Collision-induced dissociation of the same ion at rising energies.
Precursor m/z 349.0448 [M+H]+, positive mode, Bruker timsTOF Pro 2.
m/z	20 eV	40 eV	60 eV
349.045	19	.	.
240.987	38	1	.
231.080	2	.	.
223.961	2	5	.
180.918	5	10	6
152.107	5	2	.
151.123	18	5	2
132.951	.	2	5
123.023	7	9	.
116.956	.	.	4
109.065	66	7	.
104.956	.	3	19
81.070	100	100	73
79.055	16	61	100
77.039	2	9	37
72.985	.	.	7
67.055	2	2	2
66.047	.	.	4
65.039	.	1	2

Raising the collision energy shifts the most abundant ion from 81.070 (C6H9+) to 79.055 (C6H7+).
- Which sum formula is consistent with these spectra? C13H17ClN2O3S2
- 2D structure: O=C(NCCNS(=O)(=O)c1ccc(Cl)s1)C1CC1C1CC1
- Compound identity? N-[2-(5-chlorothiophene-2-sulfonamido)ethyl]-[1,1'-bi(cyclopropane)]-2-carboxamide
